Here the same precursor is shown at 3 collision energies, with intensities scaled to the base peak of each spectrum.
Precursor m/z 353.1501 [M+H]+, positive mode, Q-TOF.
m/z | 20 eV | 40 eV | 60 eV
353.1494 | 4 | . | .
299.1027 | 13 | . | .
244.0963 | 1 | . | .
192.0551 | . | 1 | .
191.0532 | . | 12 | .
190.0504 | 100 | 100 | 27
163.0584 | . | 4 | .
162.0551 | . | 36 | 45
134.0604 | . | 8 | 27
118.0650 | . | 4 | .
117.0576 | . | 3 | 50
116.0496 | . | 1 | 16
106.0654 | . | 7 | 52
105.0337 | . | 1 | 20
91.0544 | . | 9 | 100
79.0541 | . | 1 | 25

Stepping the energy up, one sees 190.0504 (C10H8NO3+) lose its lead to 91.0544 (C7H7+).
fragments	299.1027 C16H15N2O4+; 190.0504 C10H8NO3+; 162.0551 C9H8NO2+; 134.0604 C8H8NO+; 117.0576 C8H7N+; 116.0496 C8H6N+; 106.0654 C7H8N+; 105.0337 C7H5O+
formula	C20H20N2O4
smiles	O=C(Nc1ccccc1OCC1CC1)c1cccc(N2CCOC2=O)c1
